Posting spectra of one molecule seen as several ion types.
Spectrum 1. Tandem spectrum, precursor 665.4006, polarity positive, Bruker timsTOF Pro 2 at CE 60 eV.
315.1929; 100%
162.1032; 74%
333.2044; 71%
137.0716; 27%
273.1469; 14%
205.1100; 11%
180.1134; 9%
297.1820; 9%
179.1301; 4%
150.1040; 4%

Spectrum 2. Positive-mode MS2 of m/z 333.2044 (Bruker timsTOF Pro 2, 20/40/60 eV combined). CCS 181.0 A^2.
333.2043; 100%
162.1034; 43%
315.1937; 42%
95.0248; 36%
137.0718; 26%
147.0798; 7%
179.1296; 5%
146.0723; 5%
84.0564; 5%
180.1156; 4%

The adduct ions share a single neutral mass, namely 332.1967 from 665.4006 as [2M+H]+, 332.1971 from 333.2044 as [M+H]+.
Formula	C16H24N6O2
Fragments	from the [2M+H]+ precursor, 333.2044 C16H25N6O2+; 315.1929 C16H23N6O+; 273.1469 C13H17N6O+; 162.1032 C9H12N3+; 137.0716 C7H9N2O+
Smiles	CCCn1nccc1C(=O)NCC1CC(c2nncn2C)CC1O
